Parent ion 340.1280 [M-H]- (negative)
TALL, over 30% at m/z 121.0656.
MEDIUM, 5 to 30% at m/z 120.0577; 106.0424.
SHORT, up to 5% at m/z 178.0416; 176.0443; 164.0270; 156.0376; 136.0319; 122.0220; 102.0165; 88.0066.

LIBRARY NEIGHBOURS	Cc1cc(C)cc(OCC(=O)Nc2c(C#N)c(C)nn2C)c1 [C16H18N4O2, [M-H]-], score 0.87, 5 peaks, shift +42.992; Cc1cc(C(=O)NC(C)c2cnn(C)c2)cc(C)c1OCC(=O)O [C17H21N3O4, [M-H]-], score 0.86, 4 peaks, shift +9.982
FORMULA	C16H18F3N3O2
FRAGMENTS	176.0443 C6H5F3N3-, 136.0319 C6H3FN3-, 121.0656 C8H9O-
RDBE	8
NAME	N-[1,3-dimethyl-4-(trifluoromethyl)-1H-pyrazol-5-yl]-2-(3,5-dimethylphenoxy)acetamide
SMILES	Cc1cc(C)cc(OCC(=O)Nc2c(C(F)(F)F)c(C)nn2C)c1
INSTRUMENT	Bruker timsTOF Pro 2
COLLISION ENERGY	60 eV
CCS	178.9
